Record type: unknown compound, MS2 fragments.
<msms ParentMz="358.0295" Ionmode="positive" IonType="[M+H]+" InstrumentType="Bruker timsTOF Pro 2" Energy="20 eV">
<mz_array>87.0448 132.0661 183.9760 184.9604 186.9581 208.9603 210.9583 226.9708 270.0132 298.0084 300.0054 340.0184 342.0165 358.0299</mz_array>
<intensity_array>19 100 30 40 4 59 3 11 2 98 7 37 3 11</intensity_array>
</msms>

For [M+H]+ the neutral molecule weighs 358.0295 - 1.0073 = 357.0222.
Elemental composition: C14H16BrNO5, +2.9 ppm, RDBE 7.
Fragment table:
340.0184 C14H15BrNO4+, loss of water (H2O)
298.0084 C12H13BrNO3+, loss of acetic acid (C2H4O2)
208.9603 C9H6BrO+, loss of C5H11NO4
183.9760 C7H7BrN+, loss of C7H10O5
132.0661 C5H10NO3+, loss of C9H7BrO2
Formula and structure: C14H16BrNO5; O=C(O)CC(NC(=O)C1COCCO1)c1cccc(Br)c1
